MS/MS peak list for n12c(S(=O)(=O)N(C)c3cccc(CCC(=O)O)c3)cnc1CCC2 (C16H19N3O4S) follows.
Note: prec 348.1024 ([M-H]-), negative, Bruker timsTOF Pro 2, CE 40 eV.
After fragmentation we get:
{"data": [[105.058, 54], [107.060, 52], [122.048, 32], [132.081, 50], [133.089, 46], [134.098, 100], [170.015, 68], [171.024, 89]]}
Collision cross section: 196.5
